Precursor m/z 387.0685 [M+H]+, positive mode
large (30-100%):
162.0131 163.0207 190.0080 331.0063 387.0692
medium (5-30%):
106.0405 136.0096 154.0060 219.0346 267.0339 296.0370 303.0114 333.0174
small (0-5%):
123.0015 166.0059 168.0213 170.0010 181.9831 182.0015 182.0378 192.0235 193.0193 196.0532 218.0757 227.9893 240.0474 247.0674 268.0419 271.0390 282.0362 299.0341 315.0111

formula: C18H15ClN4O2S
precursor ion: C18H16ClN4O2S+
fragments: 331.0063 C14H8ClN4O2S+, 315.0111 C14H8ClN4OS+, 303.0114 C13H8ClN4OS+, 296.0370 C14H8N4O2S+, 267.0339 C13H7N4OS+, 170.0010 C7H5ClNO2+, 154.0060 C7H5ClNO+
rdbe: 13
smiles: c12c(Cl)cccc1N(C(=O)c1cnc(-c3ncccn3)s1)CC(CC)O2
instrument: Bruker timsTOF Pro 2
collision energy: 40 eV
ccs: 189.0
